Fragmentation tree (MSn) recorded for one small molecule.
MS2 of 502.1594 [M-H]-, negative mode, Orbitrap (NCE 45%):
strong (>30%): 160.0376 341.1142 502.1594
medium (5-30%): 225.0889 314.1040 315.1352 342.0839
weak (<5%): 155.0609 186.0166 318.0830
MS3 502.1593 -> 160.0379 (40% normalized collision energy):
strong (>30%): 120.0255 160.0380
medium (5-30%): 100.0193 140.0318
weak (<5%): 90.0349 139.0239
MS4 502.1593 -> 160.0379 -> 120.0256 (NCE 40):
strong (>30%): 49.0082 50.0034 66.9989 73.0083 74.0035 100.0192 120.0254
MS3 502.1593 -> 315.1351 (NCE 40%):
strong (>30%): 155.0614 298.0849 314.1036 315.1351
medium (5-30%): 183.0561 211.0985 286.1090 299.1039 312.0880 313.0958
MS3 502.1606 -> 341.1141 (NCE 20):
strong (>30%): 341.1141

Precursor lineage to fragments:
C26H19F3N7O- -(C19H14N6O)-> C7H5F3N- -(F2H2)-> C7H3FN-
C26H19F3N7O- -(C8H4F3NO)-> C18H15N6-
Question: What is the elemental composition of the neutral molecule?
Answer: C26H20F3N7O
Question: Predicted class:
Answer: Anilides
Question: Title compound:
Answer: NVP-BHG712
Question: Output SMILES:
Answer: Cc1ccc(C(=O)Nc2cccc(C(F)(F)F)c2)cc1Nc1nc(-c2cccnc2)nc2c1cnn2C
